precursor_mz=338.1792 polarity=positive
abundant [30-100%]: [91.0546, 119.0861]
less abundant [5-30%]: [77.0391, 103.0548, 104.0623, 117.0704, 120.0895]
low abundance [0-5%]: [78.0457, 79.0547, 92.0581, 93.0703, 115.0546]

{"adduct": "[M+H]+", "formula": "C18H27NO3S", "precursor_ion": "C18H28NO3S+", "fragments": "119.0861 C9H11+, 117.0704 C9H9+, 115.0546 C9H7+, 104.0623 C8H8+, 103.0548 C8H7+, 93.0703 C7H9+, 91.0546 C7H7+, 77.0391 C6H5+", "smiles": "Cc1cccc(C)c1CN(CC1CCCO1)C1CCS(=O)(=O)C1", "instrument": "Bruker timsTOF Pro 2", "collision_energy": "60 eV", "ccs": "176.3"}
